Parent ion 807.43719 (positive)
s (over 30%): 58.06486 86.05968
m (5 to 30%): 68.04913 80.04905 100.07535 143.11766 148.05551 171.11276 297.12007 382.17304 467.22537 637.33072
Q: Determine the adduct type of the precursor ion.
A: [M+H]+
Q: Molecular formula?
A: C42H56F2N8O6
Q: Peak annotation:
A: 86.05968 C4H8NO+; 68.04913 C4H6N+; 58.06486 C3H8N+
Q: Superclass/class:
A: Organic acids and derivatives > Carboxylic acids and derivatives > Amino acids, peptides, and analogues
Q: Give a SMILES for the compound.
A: c1cc(F)cc2[nH]c(-c3[nH]c4cc(F)ccc4c3CC3CC(O)CN3C(=O)C(CC)NC(=O)C(C)NC)c(CC3CC(O)CN3C(=O)C(CC)NC(=O)C(C)NC)c12
Q: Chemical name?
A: Birinapant
Q: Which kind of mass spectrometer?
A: Orbitrap ID-X
Q: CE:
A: stepped or merged NCE 20/30/60
